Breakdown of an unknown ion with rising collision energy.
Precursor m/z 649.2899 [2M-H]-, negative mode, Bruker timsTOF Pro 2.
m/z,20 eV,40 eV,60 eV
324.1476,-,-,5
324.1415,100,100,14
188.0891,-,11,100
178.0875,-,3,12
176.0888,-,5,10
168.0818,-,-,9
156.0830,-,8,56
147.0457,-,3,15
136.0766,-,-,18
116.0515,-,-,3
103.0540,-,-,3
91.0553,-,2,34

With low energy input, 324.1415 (C17H20F2NO3-) is the prominent product ion; with high energy input, 188.0891 (C9H12F2NO-) is.
formula	C17H21F2NO3
smiles	c1ccc(CC(C(=O)O)N(C)C(=O)C2CCC(F)(F)CC2)cc1
